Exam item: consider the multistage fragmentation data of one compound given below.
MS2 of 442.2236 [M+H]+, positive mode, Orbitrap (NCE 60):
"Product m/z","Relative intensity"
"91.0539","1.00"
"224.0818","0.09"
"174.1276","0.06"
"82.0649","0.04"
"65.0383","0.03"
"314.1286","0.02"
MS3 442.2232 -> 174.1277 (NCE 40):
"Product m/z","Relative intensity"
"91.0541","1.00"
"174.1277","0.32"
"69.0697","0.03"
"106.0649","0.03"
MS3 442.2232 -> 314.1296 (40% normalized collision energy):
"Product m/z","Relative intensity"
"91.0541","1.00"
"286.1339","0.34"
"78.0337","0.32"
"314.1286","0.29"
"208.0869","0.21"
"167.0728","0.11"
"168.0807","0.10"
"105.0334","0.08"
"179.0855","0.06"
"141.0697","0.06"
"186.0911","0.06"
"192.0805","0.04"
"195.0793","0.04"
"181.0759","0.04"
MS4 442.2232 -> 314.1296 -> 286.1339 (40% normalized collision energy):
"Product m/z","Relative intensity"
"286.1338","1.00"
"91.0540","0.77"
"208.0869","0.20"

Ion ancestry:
C26H28N5O2+ -(C14H12N4O2)-> C12H16N+
Q: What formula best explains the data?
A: C26H27N5O2
Q: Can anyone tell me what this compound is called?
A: N-(1-BENZYLPIPERIDIN-4-YL)-2-{2-OXO-3-PHENYL-1H,2H,3H-IMIDAZO[4,5-B]PYRIDIN-1-YL}ACETAMIDE
Q: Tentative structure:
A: O=C(Cn1c(=O)n(-c2ccccc2)c2ncccc21)NC1CCN(Cc2ccccc2)CC1
